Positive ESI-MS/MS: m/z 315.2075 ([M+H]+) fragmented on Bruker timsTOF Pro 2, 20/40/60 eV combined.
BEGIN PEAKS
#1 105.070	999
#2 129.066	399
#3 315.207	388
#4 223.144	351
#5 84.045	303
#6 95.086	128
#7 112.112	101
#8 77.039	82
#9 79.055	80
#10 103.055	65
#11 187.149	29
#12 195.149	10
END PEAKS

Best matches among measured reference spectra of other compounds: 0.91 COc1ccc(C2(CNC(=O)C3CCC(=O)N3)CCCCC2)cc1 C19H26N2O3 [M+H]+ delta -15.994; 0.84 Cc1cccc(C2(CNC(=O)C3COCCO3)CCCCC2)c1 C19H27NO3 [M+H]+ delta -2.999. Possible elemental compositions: C10H28FN6O2P (+2.2 ppm), C19H26N2O2 (+2.5 ppm), C18H31ClO2 (-3.3 ppm), C14H26F4N2O (+6.7 ppm), C12H23FN8O (+7.4 ppm); 18 CHNOPSFCl formulas within 10 ppm. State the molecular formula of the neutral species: C19H26N2O2. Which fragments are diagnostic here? 77.039 = phenyl. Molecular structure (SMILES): Cc1ccccc1C1(CNC(=O)C2CCC(=O)N2)CCCCC1. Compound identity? N-{[1-(2-methylphenyl)cyclohexyl]methyl}-5-oxopyrrolidine-2-carboxamide.
